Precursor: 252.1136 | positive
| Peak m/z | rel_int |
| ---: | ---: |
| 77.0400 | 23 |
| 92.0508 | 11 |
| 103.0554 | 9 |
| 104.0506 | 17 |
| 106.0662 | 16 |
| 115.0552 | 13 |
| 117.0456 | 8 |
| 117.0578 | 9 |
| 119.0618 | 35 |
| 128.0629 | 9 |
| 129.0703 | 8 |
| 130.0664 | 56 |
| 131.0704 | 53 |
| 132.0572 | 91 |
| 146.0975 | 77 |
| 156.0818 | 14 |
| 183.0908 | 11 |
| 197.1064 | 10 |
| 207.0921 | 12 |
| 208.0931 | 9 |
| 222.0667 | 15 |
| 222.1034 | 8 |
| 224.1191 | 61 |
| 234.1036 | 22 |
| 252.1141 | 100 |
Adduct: [M+H-NH3]+
Candidate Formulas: C15H16N4O (+1.7 ppm), C7H20N6O3S (+4.2 ppm), C11H22ClFN2O2 (-9.4 ppm); 18 CHNOPSFCl formulas within 10 ppm
Formula: C15H16N4O
Diagnostic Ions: 77.0400 = phenyl
Rdbe: 10
Groups: amide, primary amine, benzene ring, pyrimidine
Smiles: c1cc(C(=O)Nc2cccc(CN)c2)nc(C2CC2)n1
Name: N-[3-(aminomethyl)phenyl]-2-cyclopropylpyrimidine-4-carboxamide
Instrument: Bruker timsTOF Pro 2
Collision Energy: 20/40/60 eV combined
Ccs: 183.1
